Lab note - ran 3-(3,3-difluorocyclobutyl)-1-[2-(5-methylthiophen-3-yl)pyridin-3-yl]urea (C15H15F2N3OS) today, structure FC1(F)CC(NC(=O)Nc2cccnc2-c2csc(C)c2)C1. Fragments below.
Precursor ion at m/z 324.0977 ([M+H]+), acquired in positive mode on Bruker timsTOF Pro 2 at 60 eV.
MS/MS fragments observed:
<masses>93.046 130.065 131.065 132.069 145.076 146.084 155.061 156.068 157.076 158.084 159.092 172.022 173.028 174.031 184.064 191.064 198.025 199.033 202.020 217.044</masses>
<heights>27 18 19 23 21 19 43 34 39 18 17 29 39 23 29 39 26 100 24 39</heights>
<annotation>"" "" "" "C5H9FN2O+" "" "" "" "" "" "" "" "C10H6NS+" "C10H7NS+" "" "" "" "" "" "" "C11H9N2OS+"</annotation>
CCS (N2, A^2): 175.9
